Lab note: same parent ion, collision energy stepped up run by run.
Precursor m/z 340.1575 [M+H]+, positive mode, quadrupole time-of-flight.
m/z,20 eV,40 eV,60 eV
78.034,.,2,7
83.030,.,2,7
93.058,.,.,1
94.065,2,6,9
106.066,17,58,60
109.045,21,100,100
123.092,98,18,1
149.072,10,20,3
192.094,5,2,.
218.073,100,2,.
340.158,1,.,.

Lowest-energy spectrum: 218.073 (C11H9FN3O+) on top. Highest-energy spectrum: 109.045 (C7H6F+) on top.
1. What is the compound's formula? C18H18FN5O
2. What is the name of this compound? 3-{1-[(2-fluorophenyl)methyl]-1H-pyrazol-5-yl}-1-[2-(pyridin-2-yl)ethyl]urea
3. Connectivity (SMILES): O=C(NCCc1ccccn1)Nc1ccnn1Cc1ccccc1F
